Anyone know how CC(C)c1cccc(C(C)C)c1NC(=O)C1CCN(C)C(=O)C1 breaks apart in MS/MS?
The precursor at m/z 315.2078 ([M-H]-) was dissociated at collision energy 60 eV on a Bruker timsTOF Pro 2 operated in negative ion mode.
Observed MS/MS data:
strong (>30%): 198.127
medium (5-30%): 96.009 116.050 168.082 200.109 202.123
weak (<5%): 81.034 242.118
